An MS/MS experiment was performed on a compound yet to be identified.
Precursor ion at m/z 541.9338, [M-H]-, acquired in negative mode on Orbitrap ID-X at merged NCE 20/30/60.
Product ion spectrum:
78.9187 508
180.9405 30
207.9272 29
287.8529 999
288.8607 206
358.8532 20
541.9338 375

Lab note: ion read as [M-H]-, so M = 541.9338 + 1.0073 = 542.9411 Da.
Allowing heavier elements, C22H15Br2N3O4 fits at -3.4 ppm (RDBE 16).
Going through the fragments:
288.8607 C7H3Br2N2O-, loss of C15H11NO3
78.9187 Br-, loss of C22H14BrN3O4; bromide
Verdict: c1cc(CNC(=O)c2nc(-c3cc(Br)c(O)c(Br)c3)no2)ccc1Oc1ccccc1 (formula C22H15Br2N3O4).
